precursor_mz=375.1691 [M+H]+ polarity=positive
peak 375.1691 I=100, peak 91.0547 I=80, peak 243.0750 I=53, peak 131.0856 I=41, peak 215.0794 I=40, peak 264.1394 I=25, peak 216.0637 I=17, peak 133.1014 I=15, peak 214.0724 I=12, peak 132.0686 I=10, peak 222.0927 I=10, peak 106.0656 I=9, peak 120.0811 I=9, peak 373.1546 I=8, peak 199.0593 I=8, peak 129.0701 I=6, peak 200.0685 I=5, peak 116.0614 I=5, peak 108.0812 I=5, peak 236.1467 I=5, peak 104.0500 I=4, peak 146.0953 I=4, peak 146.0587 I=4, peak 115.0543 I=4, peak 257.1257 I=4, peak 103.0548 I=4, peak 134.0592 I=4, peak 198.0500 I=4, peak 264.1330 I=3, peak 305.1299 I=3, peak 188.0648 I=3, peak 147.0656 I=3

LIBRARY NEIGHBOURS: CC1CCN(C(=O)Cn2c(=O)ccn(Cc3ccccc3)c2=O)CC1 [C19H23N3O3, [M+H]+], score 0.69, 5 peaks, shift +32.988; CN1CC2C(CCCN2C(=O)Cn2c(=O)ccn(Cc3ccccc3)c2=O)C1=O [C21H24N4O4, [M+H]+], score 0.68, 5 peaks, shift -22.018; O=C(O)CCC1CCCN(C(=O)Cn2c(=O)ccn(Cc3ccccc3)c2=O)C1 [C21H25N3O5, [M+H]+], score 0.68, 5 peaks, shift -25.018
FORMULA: C21H21F3N2O
PRECURSOR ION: C21H22F3N2O+
FRAGMENTS: 215.0794 C10H10F3N2+; 199.0593 C10H8F3N+; 133.1014 C10H13+; 132.0686 C8H8N2+; 131.0856 C10H11+; 120.0811 C8H10N+; 106.0656 C7H8N+; 91.0547 C7H7+
DIAGNOSTIC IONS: 91.0547 = benzyl/tropylium
SMILES: O=C(Nc1cccc2c1CN(CC(F)(F)F)C2)C(c1ccccc1)C1CC1
INSTRUMENT: Bruker timsTOF Pro 2
COLLISION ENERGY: 20/40/60 eV combined
CCS: 189.8
